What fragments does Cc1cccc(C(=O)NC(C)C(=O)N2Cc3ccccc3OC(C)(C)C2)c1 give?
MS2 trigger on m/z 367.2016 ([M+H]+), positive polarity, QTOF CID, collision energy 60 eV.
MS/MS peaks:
strong (above 30% of base peak) | 91.054 [C7H7+]	119.049 [C8H7O+]
medium (5-30%) | 77.039 [C6H5+]	107.047	107.051 [C7H7O+]
weak (below 5%) | 72.080 [C4H10N+]	79.054 [C6H7+]
